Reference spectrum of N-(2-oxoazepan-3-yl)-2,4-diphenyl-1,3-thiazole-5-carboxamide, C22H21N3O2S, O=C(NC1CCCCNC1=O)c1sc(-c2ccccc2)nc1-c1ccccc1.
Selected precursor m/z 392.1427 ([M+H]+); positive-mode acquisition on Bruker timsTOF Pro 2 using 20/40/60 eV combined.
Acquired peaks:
{"peakList": [[84.081, 0.340, "C5H10N+"], [133.011, 0.555], [135.021, 0.099], [236.053, 0.097, "C15H10NS+"], [238.068, 0.148, "C15H12NS+"], [264.048, 0.520, "C16H10NOS+"], [281.074, 0.297, "C16H13N2OS+"], [392.144, 1.000, "C22H22N3O2S+"]]}
